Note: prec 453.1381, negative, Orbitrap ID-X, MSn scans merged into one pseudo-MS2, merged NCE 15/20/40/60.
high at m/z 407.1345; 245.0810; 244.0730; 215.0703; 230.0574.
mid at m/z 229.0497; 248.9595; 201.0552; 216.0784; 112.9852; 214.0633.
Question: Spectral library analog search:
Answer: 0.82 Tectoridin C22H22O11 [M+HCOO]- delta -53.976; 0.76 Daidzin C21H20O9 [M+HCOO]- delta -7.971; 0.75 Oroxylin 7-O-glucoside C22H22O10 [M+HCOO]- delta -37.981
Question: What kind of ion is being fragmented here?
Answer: [M+HCOO]-
Question: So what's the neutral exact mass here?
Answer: 408.1420
Question: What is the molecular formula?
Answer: C20H24O9
Question: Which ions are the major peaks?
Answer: 407.1345 C20H23O9-; 245.0810 C14H13O4-; 244.0730 C14H12O4-; 230.0574 C13H10O4-; 229.0497 C13H9O4-; 216.0784 C13H12O3-; 215.0703 C13H11O3-; 201.0552 C12H9O3-
Question: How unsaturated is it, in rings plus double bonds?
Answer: 9
Question: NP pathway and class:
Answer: Polyketides > Naphthalenes
Question: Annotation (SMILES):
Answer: COc1cc(OC2OC(CO)C(O)C(O)C2O)cc2cc(C)c(C(C)=O)c(O)c12
Question: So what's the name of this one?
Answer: Tinnevellin glucoside
